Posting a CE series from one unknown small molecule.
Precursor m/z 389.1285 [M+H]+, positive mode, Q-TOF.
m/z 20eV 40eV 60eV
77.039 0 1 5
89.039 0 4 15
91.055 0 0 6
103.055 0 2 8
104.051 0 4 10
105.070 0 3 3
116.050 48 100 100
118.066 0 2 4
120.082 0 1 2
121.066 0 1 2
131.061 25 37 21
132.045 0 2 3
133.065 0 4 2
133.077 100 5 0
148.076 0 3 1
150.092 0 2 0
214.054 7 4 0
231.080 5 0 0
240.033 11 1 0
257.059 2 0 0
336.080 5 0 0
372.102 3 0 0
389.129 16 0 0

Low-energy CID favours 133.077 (C8H9N2+), whereas high-energy CID favours 116.050 (C8H6N+).
{"fragments": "240.033 C10H10NO4S+, 133.077 C8H9N2+, 131.061 C8H7N2+, 116.050 C8H6N+, 104.051 C7H6N+, 89.039 C7H5+", "formula": "C18H20N4O4S", "smiles": "COc1ccc(CCNC(=O)NCc2ccc(C#N)cc2)cc1S(N)(=O)=O"}
